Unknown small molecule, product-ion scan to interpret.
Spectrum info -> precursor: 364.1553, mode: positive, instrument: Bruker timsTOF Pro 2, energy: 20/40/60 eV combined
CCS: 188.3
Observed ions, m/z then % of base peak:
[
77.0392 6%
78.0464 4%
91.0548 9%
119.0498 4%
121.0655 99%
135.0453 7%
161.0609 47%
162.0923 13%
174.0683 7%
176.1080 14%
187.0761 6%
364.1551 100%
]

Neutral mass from [M+H]+: 364.1553 - 1.0073 = 363.1480 Da.
Candidates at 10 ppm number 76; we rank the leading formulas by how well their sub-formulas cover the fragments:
C19H22FNO5 -0.5 ppm, 100%
C15H21N7O2S +0.8 ppm, 100%
C22H21NO4 +2.7 ppm, 100%
C17H22ClN5O2 +5.0 ppm, 100%
Candidate C22H21NO4 preferred (+2.7 ppm, RDBE 13); candidates such as C19H22FNO5 achieve the same coverage only with more heteroatom kinds.
Reading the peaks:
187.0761 C12H11O2+, loss of C10H11NO2
176.1080 C11H14NO+, loss of C11H8O3
174.0683 C11H10O2+, loss of C11H12NO2
162.0923 C10H12NO+, loss of C12H10O3
161.0609 C10H9O2+, loss of C12H13NO2
121.0655 C8H9O+, loss of C14H13NO3; methoxybenzyl
119.0498 C8H7O+, loss of C14H15NO3
91.0548 C7H7+, loss of C15H15NO4; benzyl/tropylium
77.0392 C6H5+, loss of C16H17NO4; phenyl
Possible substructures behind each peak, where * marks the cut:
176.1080 *N(Cc1ccc(OC)cc1)C1CC1
162.0923 *Oc1ccc(CN(*)C2CC2)cc1
161.0609 *c1cc(=O)c2cc(C)ccc2o1
121.0655 *Cc1ccc(OC)cc1
This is N-cyclopropyl-N-[(4-methoxyphenyl)methyl]-6-methyl-4-oxo-4H-chromene-2-carboxamide (C22H21NO4): COc1ccc(CN(C(=O)c2cc(=O)c3cc(C)ccc3o2)C2CC2)cc1
